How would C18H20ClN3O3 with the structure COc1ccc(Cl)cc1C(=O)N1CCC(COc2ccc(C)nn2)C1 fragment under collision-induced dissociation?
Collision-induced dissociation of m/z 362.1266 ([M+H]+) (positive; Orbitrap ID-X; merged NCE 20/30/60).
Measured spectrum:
95.0488, 2 = C6H7O+
113.0150, 3 = C6H6Cl+
125.9865, 4
129.0099, 2 = C6H6ClO+
139.0056, 5
169.0049, 100 = C8H6ClO2+
171.9922, 2
176.1180, 3 = C10H14N3+
252.0784, 18 = C13H15ClNO2+
362.1264, 17 = C18H21ClN3O3+
